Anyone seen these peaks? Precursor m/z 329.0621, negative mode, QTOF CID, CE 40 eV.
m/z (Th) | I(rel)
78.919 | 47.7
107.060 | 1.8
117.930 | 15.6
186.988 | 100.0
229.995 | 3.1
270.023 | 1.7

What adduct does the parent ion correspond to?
[M-H]-
So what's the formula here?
C12H19BrN4O2
Can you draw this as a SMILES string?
CC(C)c1n[nH]c(C(=O)NC(C)(C)CC(N)=O)c1Br
